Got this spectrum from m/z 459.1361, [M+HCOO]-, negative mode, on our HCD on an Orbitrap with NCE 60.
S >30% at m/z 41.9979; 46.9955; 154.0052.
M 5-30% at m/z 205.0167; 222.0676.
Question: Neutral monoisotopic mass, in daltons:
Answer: 414.1380
Question: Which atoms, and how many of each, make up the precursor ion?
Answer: C20H28ClN2O6S-
Question: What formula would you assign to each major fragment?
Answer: 205.0167 C10H6ClN2O-; 46.9955 CH3S-; 41.9979 CNO-
Question: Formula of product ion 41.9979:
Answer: CNO-
Question: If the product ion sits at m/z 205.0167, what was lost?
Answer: C10H22O5S
Question: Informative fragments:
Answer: 41.9979 = cyanate
Question: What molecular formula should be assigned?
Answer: C19H27ClN2O4S
Question: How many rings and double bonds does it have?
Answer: 7
Question: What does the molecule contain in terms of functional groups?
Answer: ester; amide; methoxy; thioether; benzene ring; aryl chloride
Question: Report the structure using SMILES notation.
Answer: C(CCSC)(NC(=O)C(CC(C)C)NC(=O)c1ccc(Cl)cc1)C(=O)OC
